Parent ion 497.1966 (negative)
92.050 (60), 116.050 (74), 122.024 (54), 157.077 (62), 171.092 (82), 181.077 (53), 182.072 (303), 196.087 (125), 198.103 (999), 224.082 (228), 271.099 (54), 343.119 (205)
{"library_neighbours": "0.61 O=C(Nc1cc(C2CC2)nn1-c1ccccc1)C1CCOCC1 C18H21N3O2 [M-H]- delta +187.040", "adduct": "[M-H]-", "formula": "C32H26N4O2", "fragments": "224.082 C13H10N3O-, 198.103 C12H12N3-, 182.072 C11H8N3-", "smiles": "Cc1nc2c([nH]1)CCN(C(=O)c1ccc(NC(=O)c3ccccc3-c3ccccc3)cc1)c1ccccc1-2", "name": "Conivaptan", "instrument": "Orbitrap ID-X", "collision_energy": "60% (normalized)"}
